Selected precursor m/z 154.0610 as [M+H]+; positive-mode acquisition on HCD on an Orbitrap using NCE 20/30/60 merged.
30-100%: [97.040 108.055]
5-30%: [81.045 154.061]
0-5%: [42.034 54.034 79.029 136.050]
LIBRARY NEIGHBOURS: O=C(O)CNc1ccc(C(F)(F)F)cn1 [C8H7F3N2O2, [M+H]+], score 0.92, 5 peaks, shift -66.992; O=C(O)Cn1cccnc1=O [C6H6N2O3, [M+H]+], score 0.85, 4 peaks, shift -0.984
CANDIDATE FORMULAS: C6H7N3O2 (-0.7 ppm)
FORMULA: C6H7N3O2
RDBE: 5
SMILES: O=C(O)CNc1ncccn1
